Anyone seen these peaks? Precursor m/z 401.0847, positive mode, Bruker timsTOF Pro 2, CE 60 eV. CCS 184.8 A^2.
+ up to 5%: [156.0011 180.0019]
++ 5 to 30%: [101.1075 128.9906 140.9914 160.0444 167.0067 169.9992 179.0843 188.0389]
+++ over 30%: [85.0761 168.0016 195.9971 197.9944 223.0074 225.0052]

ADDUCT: [M+H]+
FORMULA: C16H18ClFN4O3S
SMILES: CC1CN(C(=O)c2c[nH]nc2-c2ccc(F)c(Cl)c2)CCN1S(C)(=O)=O
NAME: (2S)-4-[3-(3-chloro-4-fluorophenyl)-1H-pyrazole-4-carbonyl]-1-methanesulfonyl-2-methylpiperazine
